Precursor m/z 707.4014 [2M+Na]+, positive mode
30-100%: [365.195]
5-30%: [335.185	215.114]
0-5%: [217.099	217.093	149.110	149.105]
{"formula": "C19H26N4O2", "fragments": "365.195 C19H26N4NaO2+; 335.185 C18H24N4NaO+", "groups": "amide", "name": "N-[1-(1,3-dimethyl-1H-pyrrole-2-carbonyl)azetidin-3-yl]-N-ethyl-1,3-dimethyl-1H-pyrrole-2-carboxamide", "smiles": "CCN(C(=O)c1c(C)ccn1C)C1CN(C(=O)c2c(C)ccn2C)C1", "instrument": "Bruker timsTOF Pro 2", "collision_energy": "60 eV", "ccs": "259.3"}
